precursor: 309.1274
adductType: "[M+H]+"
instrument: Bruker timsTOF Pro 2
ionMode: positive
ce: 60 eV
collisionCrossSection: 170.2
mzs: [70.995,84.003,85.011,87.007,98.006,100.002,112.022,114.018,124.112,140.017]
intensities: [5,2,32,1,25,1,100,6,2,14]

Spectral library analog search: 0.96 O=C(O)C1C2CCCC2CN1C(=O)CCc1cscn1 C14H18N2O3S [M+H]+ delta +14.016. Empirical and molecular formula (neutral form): C15H20N2O3S. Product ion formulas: 140.017 C6H6NOS+; 114.018 C4H4NO3+; 112.022 C5H6NS+; 98.006 C4H4NS+. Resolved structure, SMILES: O=C(O)C1CC2CCCCC2N1C(=O)CCc1cscn1.
